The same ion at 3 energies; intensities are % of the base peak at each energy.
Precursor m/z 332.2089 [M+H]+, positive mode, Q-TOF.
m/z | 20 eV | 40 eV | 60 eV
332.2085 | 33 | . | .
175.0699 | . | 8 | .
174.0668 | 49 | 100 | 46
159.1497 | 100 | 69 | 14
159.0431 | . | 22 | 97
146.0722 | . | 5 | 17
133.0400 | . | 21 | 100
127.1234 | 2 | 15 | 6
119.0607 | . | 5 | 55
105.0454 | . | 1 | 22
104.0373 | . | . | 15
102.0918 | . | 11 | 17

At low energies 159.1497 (C8H19N2O+) dominates the spectrum; 133.0400 (C7H5N2O+) does so at high energies.
- Give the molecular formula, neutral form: C17H25N5O2
- Identify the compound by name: 1-(2-methoxyethyl)-2-methyl-4-[4-(1-methyl-1H-pyrazol-4-yl)-1H-pyrrole-3-carbonyl]piperazine
- Molecular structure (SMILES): COCCN1CCN(C(=O)c2c[nH]cc2-c2cnn(C)c2)CC1C
